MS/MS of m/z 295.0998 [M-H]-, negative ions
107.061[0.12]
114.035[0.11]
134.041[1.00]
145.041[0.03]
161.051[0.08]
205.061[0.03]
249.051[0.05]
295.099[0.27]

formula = C16H13FN4O
fragments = 161.051 C9H6FN2-; 107.061 C6H7N2-
smiles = Cc1ncccc1NC(=O)c1cc(F)ccc1-n1cccn1
instrument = Bruker timsTOF Pro 2
collision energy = 20/40/60 eV combined
ccs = 177.9
